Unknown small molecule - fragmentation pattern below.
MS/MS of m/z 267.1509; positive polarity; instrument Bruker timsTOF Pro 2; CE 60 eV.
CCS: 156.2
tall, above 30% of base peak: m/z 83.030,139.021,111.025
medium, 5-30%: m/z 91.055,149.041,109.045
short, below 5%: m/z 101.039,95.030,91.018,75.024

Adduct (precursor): [M+H]+
Neutral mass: 266.1431
Formula: C14H19FN2O2
Assigned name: 1-(2-ethoxy-3-fluorobenzoyl)-1,4-diazepane
Any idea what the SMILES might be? O(CC)c1c(F)cccc1C(=O)N1CCCNCC1
